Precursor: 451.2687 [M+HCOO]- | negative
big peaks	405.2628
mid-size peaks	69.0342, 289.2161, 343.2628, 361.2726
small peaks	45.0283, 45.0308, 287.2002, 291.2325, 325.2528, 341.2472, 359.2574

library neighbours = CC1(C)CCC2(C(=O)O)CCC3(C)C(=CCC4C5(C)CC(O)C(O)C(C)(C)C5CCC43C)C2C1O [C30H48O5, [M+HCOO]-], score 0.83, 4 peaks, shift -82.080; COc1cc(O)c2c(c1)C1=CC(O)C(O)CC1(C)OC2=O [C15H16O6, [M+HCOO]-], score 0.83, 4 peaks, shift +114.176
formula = C24H38O5
fragments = 405.2628 C24H37O5-; 361.2726 C23H37O3-; 289.2161 C19H29O2-
class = Steroids and steroid derivatives / Bile acids, alcohols and derivatives
np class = Terpenoids > Steroids
name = 7 alpha,12alpha-Dihydroxy-3-ketocholanic acid
smiles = CC(CCC(=O)O)C1CCC2C3C(O)CC4CC(=O)CCC4(C)C3CC(O)C12C
reported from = Pimelobacter simplex
instrument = Orbitrap ID-X
collision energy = merged NCE 15/20/60
